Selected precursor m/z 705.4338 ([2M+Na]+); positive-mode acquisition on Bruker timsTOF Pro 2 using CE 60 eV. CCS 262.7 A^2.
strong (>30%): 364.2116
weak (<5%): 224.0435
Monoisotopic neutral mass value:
341.2216
Q: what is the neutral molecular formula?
C19H27N5O
Double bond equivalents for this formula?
9
